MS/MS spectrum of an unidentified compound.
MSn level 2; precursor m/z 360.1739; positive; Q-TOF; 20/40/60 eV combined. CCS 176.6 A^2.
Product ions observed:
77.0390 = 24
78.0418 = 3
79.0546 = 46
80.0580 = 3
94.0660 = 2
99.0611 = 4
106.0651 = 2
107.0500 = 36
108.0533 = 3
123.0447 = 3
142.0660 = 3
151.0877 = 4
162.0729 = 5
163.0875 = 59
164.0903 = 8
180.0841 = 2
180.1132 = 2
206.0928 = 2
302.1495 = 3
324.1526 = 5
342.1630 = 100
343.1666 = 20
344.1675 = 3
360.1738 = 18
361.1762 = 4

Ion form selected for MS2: [M+H]+
Mass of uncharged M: 359.1657
Precursor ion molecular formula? C16H24F2N3O4+
Fragment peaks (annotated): 342.1630 C16H22F2N3O3+; 79.0546 C6H7+; 77.0390 C6H5+
Fragment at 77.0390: C6H5+
Which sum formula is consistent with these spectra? C16H23F2N3O4
What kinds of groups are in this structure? amide, alcohol
2D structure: Cc1noc(C2CC(O)C(CNC(=O)C(F)(F)C3CCOCC3)C2)n1
